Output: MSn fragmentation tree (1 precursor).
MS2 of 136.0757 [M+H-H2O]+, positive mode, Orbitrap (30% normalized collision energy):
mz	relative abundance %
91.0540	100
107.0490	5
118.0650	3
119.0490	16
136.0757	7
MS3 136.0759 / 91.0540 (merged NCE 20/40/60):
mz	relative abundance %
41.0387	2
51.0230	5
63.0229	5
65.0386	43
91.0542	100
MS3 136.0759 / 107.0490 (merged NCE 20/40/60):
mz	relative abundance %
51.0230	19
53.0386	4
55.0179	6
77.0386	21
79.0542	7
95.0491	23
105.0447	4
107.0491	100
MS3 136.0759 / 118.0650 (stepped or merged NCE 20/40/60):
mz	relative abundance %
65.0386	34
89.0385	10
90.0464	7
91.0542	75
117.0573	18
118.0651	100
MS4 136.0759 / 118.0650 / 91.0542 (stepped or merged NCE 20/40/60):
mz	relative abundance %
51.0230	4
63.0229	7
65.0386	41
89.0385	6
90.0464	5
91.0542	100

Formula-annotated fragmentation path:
C8H10NO+, minus CH3NO gives C7H7+
C8H10NO+, minus CH3N gives C7H7O+
C8H10NO+, minus H2O gives C8H8N+, minus CHN gives C7H7+
1. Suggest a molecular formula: C8H11NO2
2. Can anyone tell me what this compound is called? Octopamine
3. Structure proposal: NCC(O)c1ccc(O)cc1
